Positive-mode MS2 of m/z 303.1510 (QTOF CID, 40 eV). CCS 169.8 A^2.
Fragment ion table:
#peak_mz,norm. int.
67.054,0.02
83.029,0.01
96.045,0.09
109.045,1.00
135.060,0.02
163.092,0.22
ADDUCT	[M+H]+
NEUTRAL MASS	302.1431
PRECURSOR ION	C17H20FN2O2+
FRAGMENTS	163.092 C11H12F+, 109.045 C7H6F+, 96.045 C5H6NO+
DIAGNOSTIC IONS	109.045 = fluorobenzyl
FORMULA	C17H19FN2O2
RDBE	9
GROUPS	amide, benzene ring, aryl fluoride
SMILES	Cc1cc(CNC(=O)C2(c3ccccc3F)CCCC2)on1
